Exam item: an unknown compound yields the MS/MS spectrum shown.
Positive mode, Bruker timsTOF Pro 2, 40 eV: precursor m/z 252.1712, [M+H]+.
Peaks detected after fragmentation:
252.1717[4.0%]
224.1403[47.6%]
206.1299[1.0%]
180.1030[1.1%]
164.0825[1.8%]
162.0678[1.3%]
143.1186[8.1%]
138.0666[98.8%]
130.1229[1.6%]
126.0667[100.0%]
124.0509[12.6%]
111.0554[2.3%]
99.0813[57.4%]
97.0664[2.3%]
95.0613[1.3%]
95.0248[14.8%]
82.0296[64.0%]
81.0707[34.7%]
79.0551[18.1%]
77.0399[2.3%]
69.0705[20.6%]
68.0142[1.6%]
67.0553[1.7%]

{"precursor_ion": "C13H22N3O2+", "formula": "C13H21N3O2", "groups": "aniline nitrogen, pyrimidine", "name": "6-ethoxy-N-methyl-N-[(oxan-4-yl)methyl]pyrimidin-4-amine", "smiles": "CCOc1cc(N(C)CC2CCOCC2)ncn1"}
